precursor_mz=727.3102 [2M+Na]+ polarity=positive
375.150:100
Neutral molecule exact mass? 352.1598. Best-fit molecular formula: C18H22F2N2O3. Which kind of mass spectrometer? Bruker timsTOF Pro 2. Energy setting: 40 eV. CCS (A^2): 269.5.
